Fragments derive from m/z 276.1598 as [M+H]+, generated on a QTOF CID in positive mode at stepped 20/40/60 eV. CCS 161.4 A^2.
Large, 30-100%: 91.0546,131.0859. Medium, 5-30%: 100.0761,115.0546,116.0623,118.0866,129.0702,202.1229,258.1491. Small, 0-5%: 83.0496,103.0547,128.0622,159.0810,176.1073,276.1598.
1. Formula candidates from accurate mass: C16H21NO3 (+1.4 ppm), C11H22ClN5O (+4.5 ppm), C10H22N5O2P (+5.1 ppm); 9 CHNOPSFCl formulas within 10 ppm
2. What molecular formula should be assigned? C16H21NO3
3. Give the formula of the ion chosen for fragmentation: C16H22NO3+
4. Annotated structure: CC(NC(=O)C1CCc2ccccc2C1)C(C)C(=O)O
